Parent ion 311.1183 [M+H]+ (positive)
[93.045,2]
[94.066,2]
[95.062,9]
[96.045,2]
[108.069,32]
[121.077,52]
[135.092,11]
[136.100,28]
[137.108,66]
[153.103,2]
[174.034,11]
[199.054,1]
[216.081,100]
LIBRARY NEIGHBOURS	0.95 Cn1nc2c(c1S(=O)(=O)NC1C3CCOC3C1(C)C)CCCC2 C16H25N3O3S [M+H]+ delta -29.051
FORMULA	C13H18N4O3S
FRAGMENTS	216.081 C8H14N3O2S+; 137.108 C8H13N2+; 136.100 C8H12N2+; 135.092 C8H11N2+; 121.077 C7H9N2+; 108.069 C6H8N2+; 95.062 C5H7N2+
SMILES	Cc1oncc1CNS(=O)(=O)c1c2c(nn1C)CCCC2
INSTRUMENT	Bruker timsTOF Pro 2
COLLISION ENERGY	40 eV
CCS	162.4
